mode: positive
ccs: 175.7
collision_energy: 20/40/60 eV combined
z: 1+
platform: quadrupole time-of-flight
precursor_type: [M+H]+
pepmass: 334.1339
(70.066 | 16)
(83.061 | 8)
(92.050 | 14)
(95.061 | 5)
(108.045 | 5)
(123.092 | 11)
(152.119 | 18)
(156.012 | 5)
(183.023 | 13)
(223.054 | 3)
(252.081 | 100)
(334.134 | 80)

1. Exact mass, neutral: 333.1259
2. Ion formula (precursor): C15H20N5O2S+
3. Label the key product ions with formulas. 252.081 C11H14N3O2S+; 156.012 C6H6NO2S+; 152.119 C8H14N3+; 123.092 C7H11N2+; 95.061 C5H7N2+; 92.050 C6H6N+; 83.061 C4H7N2+; 70.066 C4H8N+
4. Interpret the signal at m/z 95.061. C5H7N2+
5. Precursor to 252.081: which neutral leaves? C4H6N2
6. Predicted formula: C15H19N5O2S
7. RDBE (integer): 9
8. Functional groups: secondary amine, sulfonamide, benzene ring, pyrazole
9. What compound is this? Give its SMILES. Cc1cnn(CC(C)NCC2=Nc3ccccc3S(=O)(=O)N2)c1
